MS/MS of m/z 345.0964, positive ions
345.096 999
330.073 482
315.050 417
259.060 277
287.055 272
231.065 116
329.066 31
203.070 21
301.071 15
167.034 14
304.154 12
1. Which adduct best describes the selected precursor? [M+H]+
2. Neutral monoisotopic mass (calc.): 344.0896
3. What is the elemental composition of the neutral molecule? C18H16O7
4. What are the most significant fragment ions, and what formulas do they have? 330.073 C17H14O7+; 329.066 C17H13O7+; 315.050 C16H11O7+; 287.055 C15H11O6+
5. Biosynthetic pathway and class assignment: Shikimates and Phenylpropanoids; Flavonoids; Flavonols
6. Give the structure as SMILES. COc1cc(O)c2c(=O)c(OC)c(-c3ccc(OC)c(O)c3)oc2c1
7. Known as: Ayanin
8. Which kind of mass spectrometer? Orbitrap ID-X
9. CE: stepped or merged NCE 20/45/60
